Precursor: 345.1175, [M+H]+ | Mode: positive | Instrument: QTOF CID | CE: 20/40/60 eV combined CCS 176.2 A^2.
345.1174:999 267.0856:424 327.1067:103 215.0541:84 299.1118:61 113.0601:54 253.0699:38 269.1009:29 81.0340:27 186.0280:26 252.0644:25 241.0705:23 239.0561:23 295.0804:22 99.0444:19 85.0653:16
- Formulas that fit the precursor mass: C14H15F3N4O3 (+1.7 ppm), C13H19F3O7 (+5.6 ppm), C15H22FN2O2PS (-6.2 ppm); 82 CHNOPSFCl formulas within 10 ppm
- Determine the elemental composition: C14H15F3N4O3
- What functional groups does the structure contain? carboxylic acid; methoxy; pyrrolidine; pyrazole; trifluoromethyl
- What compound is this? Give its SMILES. COCC1(C(=O)O)CCN(c2nccn3nc(C(F)(F)F)cc23)C1
